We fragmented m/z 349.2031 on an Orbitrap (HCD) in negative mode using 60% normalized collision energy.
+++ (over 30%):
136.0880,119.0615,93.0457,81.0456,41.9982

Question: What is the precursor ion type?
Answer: [M-H]-
Question: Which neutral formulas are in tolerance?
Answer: C21H34S2 (+0.5 ppm), C21H26N4O (-0.8 ppm), C13H30N6O3S (+1.0 ppm), C14H23FN10 (+3.6 ppm); 13 CHNOPSFCl formulas within 5 ppm
Question: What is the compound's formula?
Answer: C21H26N4O
Question: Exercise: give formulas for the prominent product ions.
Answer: 136.0880 C7H10N3-; 119.0615 C7H7N2-; 41.9982 CNO-
Question: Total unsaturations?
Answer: 11
Question: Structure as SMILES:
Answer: O=C(NC1CCc2nc[nH]c2C1)NC1C2CCC1Cc1ccccc1C2
